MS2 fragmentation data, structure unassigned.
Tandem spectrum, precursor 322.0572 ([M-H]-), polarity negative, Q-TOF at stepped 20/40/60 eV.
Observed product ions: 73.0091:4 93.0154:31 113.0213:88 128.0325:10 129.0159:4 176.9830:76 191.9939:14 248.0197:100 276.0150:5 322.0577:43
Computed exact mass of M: 323.0639. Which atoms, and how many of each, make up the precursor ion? C12H14F2NO5S-. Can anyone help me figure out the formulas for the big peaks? 276.0150 C10H8F2NO4S-, 248.0197 C9H8F2NO3S-, 113.0213 C6H3F2-. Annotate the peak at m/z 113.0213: C6H3F2-. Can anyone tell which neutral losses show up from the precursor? C2H6O (ethanol) to 276.0150. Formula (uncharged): C12H15F2NO5S. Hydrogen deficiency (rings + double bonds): 5. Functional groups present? ester; alcohol; sulfonamide; benzene ring; aryl fluoride. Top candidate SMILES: S(=O)(=O)(NCC(C)(O)C(=O)OCC)c1cc(F)cc(F)c1.
